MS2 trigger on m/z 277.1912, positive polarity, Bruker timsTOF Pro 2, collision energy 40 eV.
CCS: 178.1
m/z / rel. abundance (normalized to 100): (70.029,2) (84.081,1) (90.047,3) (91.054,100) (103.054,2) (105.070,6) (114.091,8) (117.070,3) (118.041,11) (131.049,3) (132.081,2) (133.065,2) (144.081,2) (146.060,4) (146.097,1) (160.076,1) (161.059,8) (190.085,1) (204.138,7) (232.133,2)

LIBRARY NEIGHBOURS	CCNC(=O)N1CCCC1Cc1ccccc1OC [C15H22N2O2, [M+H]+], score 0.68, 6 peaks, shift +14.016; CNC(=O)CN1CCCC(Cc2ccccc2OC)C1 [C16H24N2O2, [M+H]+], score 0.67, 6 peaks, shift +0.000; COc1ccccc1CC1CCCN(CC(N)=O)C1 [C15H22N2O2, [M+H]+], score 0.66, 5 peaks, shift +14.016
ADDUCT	[M+H]+
NEUTRAL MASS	276.1838
CANDIDATE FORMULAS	C16H24N2O2 (+0.5 ppm), C9H24N8S (-2.0 ppm), C11H25ClN6 (+3.6 ppm), C15H29ClO2 (-6.1 ppm), C9H21FN8O (+6.1 ppm); 8 CHNOPSFCl formulas within 10 ppm
FORMULA	C16H24N2O2
DIAGNOSTIC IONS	91.054 = benzyl/tropylium
SMILES	CC1COCCN(C(=O)c2ccc(CN(C)C)cc2)C1
NAME	dimethyl({[4-(6-methyl-1,4-oxazepane-4-carbonyl)phenyl]methyl})amine
